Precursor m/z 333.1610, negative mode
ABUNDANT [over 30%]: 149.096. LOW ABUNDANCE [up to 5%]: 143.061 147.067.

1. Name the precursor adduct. [M-H]-
2. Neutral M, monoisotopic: 334.1681
3. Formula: C21H22N2O2
4. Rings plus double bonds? 12
5. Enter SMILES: Cc1ccc(C(C)C)c(OCC(=O)Nc2cccc3ncccc23)c1
6. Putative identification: 2-(2-isopropyl-5-methylphenoxy)-N-(5-quinolinyl)acetamide
7. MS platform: Orbitrap ID-X
8. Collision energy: 60% (normalized)
